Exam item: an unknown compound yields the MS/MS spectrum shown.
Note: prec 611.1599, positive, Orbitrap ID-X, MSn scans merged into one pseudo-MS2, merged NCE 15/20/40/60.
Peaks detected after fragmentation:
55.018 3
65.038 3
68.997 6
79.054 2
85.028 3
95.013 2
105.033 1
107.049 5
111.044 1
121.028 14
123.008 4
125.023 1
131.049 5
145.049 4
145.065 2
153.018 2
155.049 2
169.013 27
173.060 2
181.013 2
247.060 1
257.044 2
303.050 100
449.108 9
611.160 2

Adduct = [M+H]+
Neutral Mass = 610.1534
Precursor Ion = C27H31O16+
Fragments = 303.050 C15H11O7+; 169.013 C7H5O5+; 121.028 C7H5O2+
Formula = C27H30O16
Rdbe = 13
Class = Flavonoids
Np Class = Shikimates and Phenylpropanoids / Flavonoids / Flavonols
Groups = phenol; alcohol; glycoside; benzene ring
Smiles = CC1OC(Oc2cc(O)c3c(=O)c(O)c(-c4ccc(O)cc4)oc3c2O)C(O)C(OC2OC(CO)C(O)C(O)C2O)C1O
Name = Rhodiosin
Main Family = Crassulaceae
